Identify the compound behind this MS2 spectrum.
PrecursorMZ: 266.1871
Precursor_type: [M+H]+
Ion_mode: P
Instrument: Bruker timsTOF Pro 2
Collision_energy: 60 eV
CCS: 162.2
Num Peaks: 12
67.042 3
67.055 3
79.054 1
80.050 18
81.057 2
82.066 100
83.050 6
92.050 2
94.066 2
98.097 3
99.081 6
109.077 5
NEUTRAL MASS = 265.1790
PRECURSOR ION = C14H24N3O2+
FRAGMENTS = 109.077 C6H9N2+; 99.081 C6H11O+; 83.050 C5H7O+; 82.066 C5H8N+; 67.042 C4H5N+
FORMULA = C14H23N3O2
RDBE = 5
GROUPS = methoxy, secondary amine, piperidine
SMILES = COC1(c2noc(CC3CCNCC3)n2)CCCC1
